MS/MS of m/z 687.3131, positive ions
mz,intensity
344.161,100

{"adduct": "[2M+H]+", "neutral_mass": "343.1532", "formula": "C18H21N3O4", "fragments": "344.161 C18H22N3O4+", "instrument": "Bruker timsTOF Pro 2", "collision_energy": "20 eV", "ccs": "246.3"}
